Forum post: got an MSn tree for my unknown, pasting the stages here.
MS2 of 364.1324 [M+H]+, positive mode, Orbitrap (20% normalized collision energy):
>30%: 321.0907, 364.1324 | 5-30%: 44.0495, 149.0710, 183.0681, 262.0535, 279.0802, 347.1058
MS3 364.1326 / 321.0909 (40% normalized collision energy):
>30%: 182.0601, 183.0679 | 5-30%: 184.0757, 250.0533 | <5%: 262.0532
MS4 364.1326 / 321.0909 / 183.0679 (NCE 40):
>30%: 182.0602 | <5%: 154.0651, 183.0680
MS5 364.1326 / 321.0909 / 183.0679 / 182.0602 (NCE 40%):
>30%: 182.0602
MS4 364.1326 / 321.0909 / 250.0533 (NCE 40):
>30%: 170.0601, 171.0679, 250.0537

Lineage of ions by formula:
C17H22N3O4S+, minus C2H5N gives C15H17N2O4S+, minus C3H5NO gives C12H12NO3S+
{"formula": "C17H21N3O4S", "smiles": "CC(N)CC(=O)NCc1cccnc1Oc1cccc(S(C)(=O)=O)c1"}
